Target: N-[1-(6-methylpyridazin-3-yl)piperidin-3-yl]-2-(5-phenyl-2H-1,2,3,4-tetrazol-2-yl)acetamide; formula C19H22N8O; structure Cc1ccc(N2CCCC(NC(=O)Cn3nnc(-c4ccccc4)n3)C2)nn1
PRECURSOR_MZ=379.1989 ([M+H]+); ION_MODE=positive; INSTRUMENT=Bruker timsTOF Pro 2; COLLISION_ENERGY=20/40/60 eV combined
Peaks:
95.0608(4) [C5H7N2+];
110.0725(4) [C5H8N3+];
122.0718(10) [C6H8N3+];
134.0720(4) [C7H8N3+];
148.0876(25) [C8H10N3+];
176.1190(56) [C10H14N3+];
203.1300(100) [C11H15N4+];
219.1248(9) [C11H15N4O+];
351.1931(3);
379.1995(10) [C19H23N8O+]
Ion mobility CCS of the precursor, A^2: 180.7
